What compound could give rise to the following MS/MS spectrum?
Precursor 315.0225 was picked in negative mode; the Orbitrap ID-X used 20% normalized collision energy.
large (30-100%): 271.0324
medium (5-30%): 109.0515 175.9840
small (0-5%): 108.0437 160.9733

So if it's [M-H]-, the molecule itself is 315.0225 + 1.0073 = 316.0298 Da.
Candidate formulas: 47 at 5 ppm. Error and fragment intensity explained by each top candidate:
C7H8ClF3N6O3 -0.2 ppm, 100%
C10H12N4O4S2 -0.7 ppm, 100%
C11H11ClFN4O2P +1.8 ppm, 100%
Candidate C10H12N4O4S2 preferred (-0.7 ppm, RDBE 7); candidates such as C7H8ClF3N6O3 achieve the same coverage only with more heteroatom kinds.
Breaking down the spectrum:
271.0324 C9H11N4O2S2-, loss of carbon dioxide (CO2)
175.9840 C5H6NO2S2-, loss of C5H5N3O2
109.0515 C4H5N4-, loss of C6H6O4S2
Pieces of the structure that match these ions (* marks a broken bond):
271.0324 *c1sc(S(=O)(=O)NCCc2ncn[nH]2)cc1C
175.9840 *NS(=O)(=O)c1cc(C)c(*)s1
109.0515 *NCCc1ncn[nH]1
In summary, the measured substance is Cc1cc(S(=O)(=O)NCCc2ncn[nH]2)sc1C(=O)O, of composition C10H12N4O4S2.
